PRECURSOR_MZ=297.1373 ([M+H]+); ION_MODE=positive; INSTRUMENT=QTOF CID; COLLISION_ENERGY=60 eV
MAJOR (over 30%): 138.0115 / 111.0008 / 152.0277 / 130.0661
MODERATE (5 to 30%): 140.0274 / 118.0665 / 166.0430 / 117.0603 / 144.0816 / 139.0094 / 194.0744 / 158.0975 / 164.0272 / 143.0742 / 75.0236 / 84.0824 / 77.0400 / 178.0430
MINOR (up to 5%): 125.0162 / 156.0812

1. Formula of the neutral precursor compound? C15H21ClN2O2
2. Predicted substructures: amide, methoxy, aniline nitrogen, benzene ring, piperidine, aryl chloride
3. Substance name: N-[1-(2-chlorophenyl)piperidin-3-yl]-2-methoxypropanamide
4. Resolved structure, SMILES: COC(C)C(=O)NC1CCCN(c2ccccc2Cl)C1
